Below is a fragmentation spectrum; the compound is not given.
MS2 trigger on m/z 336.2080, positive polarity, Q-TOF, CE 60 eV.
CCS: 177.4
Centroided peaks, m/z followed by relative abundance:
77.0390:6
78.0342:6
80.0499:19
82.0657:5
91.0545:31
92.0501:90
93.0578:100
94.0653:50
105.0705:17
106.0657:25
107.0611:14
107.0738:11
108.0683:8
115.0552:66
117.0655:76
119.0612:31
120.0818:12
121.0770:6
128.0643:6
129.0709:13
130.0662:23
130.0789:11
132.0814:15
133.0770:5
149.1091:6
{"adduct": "[M+H]+", "formula": "C21H25N3O", "groups": "urea; benzene ring; pyridine", "smiles": "c1ccc(C)c(C2(CNC(=O)N(Cc3cccnc3)C3CC3)CC2)c1"}
